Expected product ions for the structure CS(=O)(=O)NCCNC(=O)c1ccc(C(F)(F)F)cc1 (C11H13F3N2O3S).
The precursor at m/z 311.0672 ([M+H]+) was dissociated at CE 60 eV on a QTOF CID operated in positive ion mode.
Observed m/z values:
m/z: 95.030 125.020 145.027 173.025
rel_int: 5.5 3.2 100.0 10.5
label: - [C7H3F2+] [C7H4F3+] -
